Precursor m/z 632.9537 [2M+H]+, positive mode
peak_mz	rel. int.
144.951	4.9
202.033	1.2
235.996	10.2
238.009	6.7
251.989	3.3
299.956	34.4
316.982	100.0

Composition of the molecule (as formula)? C11H9ClN2O3S2. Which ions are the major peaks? 316.982 C11H10ClN2O3S2+; 238.009 C11H9ClNOS+; 144.951 C5H2ClOS+. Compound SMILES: NS(=O)(=O)c1ccc(NC(=O)c2sccc2Cl)cc1. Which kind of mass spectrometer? Bruker timsTOF Pro 2. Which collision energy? 40 eV. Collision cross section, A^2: 223.0.
